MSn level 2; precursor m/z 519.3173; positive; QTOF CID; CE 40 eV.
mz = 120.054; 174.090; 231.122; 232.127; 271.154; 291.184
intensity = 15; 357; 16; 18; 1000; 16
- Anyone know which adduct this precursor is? [2M+Na]+
- Provide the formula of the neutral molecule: C13H20N4O
- Top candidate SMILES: CC#CCN1CCCC(O)(Cc2nncn2C)C1
